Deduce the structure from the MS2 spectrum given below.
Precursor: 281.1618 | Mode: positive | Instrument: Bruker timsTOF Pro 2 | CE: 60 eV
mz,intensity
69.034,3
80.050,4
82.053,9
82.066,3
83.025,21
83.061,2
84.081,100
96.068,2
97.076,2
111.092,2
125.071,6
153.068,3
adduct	[M+H]+
formula	C13H20N4O3
name	4-(3-methyl-1,2,4-oxadiazol-5-yl)-N-(2-oxoazepan-3-yl)butanamide
smiles	o1nc(C)nc1CCCC(=O)NC1CCCCNC1=O
